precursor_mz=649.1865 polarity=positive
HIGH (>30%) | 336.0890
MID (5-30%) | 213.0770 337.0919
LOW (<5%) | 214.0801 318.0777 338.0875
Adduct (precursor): [2M+Na]+. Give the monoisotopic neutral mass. 313.0984. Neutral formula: C14H19NO5S. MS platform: Bruker timsTOF Pro 2. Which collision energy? stepped 20/40/60 eV. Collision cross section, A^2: 252.2.
